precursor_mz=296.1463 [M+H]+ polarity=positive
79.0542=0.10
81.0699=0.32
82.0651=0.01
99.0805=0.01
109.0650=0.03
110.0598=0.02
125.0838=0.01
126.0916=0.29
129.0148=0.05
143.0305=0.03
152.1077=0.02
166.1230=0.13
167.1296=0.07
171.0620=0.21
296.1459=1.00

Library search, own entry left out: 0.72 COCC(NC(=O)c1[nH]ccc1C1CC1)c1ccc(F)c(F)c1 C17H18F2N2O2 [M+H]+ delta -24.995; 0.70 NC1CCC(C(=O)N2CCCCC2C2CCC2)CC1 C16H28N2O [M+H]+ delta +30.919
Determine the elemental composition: C16H19F2NO2
How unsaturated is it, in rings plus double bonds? 7
Compound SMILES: C#CCC(C)(C)C(=O)NC(C)COc1ccc(F)cc1F
Which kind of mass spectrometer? Bruker timsTOF Pro 2
Which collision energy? 20 eV
CCS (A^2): 166.0
